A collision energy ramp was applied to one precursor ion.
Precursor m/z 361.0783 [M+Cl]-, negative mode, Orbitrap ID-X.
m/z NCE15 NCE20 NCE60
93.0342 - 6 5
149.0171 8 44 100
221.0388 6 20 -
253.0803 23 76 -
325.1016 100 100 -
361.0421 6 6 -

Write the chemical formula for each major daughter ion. 325.1016 C18H17N2O2S-, 253.0803 C15H13N2S-, 221.0388 C10H9N2O2S-. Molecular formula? C18H18N2O2S. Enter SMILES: O=C(O)CCn1c(SCCc2ccccc2)nc2ccccc21. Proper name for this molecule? 3-(2-[(2-Phenylethyl)thio]-1H-benzimidazol-1-yl)propanoic acid.
